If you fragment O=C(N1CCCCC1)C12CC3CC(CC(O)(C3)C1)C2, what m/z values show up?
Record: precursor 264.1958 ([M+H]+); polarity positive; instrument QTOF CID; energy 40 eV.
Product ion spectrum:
+++ (over 30%): 93.0707 [C7H9+], 151.1129 [C10H15O+], 264.1960 [C16H26NO2+] | ++ (5 to 30%): 86.0967 [C5H12N+], 91.0555 [C7H7+], 95.0501 [C6H7O+], 107.0865 [C8H11+], 109.0656 [C7H9O+], 133.1019 [C10H13+] | + (up to 5%): 77.0392 [C6H5+], 81.0701 [C6H9+], 123.1181 [C9H15+]
